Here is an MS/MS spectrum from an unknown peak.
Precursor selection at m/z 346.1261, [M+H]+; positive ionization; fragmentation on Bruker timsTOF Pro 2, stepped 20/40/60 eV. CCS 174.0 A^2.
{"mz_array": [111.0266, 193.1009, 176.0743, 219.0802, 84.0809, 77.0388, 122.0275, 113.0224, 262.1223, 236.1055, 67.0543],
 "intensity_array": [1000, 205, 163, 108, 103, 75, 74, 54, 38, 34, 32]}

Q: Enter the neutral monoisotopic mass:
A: 345.1181
Q: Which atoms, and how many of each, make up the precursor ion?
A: C14H24N3O3S2+
Q: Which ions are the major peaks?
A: 193.1009 C7H17N2O2S+; 176.0743 C7H14NO2S+; 111.0266 C6H7S+
Q: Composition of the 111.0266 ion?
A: C6H7S+
Q: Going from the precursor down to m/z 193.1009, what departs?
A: C7H7NOS
Q: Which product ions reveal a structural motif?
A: 84.0809 = tetrahydropyridinium (piperidine type)
Q: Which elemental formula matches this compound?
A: C14H23N3O3S2
Q: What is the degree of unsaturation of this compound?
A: 5
Q: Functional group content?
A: sulfonamide, urea, piperidine, thiophene
Q: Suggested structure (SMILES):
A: CCS(=O)(=O)N1CCC(NC(=O)NC(C)c2cccs2)CC1
